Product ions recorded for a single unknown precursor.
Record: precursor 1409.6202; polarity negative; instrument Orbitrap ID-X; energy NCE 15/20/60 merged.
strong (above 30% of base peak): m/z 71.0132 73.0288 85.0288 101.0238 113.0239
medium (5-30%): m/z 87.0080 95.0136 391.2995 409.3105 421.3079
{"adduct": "[M+HCOO]-", "neutral_mass": "1364.6249", "diagnostic_ions": "113.0239 = hexuronic-acid or hexose ring fragment", "formula": "C64H100O31", "rdbe": "15", "class": "Lipids and lipid-like molecules / Prenol lipids", "np_class": "Terpenoids; Triterpenoids", "name": "Tubeimoside III", "smiles": "CC1OC2OC3C(OCC(O)C3O)OC(=O)C34CCC(C)(C)CC3C3=CCC5C6(C)CC(O)C(OC7OC(CO)C(O)C(O)C7OC7OC(COC(=O)CC(C)(O)CC(=O)OC1C(OC1OCC(O)C(O)C1O)C2O)C(O)C(O)C7O)C(C)(CO)C6CCC5(C)C3(C)CC4O", "reported_from": "Bolbostemma paniculatum"}
